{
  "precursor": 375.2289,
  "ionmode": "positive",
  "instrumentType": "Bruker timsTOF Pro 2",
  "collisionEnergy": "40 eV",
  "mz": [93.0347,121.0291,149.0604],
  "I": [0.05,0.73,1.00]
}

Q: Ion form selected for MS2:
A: [M+H]+
Q: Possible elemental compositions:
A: C21H30N2O4 (+2.8 ppm), C21H33ClF2O (+7.5 ppm), C12H29F3N8S (+7.5 ppm); 41 CHNOPSFCl formulas within 10 ppm
Q: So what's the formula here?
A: C21H30N2O4
Q: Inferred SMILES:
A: CCOc1ccc(C(=O)N2CCC(NC(=O)CCC3CCOC3)CC2)cc1
